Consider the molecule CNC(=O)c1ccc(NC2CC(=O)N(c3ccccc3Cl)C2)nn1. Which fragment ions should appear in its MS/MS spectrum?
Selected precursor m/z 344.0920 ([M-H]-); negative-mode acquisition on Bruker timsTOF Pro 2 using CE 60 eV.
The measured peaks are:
m/z 151.0637:8 / 126.0109:100 (C6H5ClN-) / 118.0401:15 (C6H4N3-) / 94.0415:80 (C4H4N3-) / 91.0302:5 (C5H3N2-) / 90.0349:47 (C6H4N-) / 78.0226:3 (C4H2N2-).
CCS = 187.1
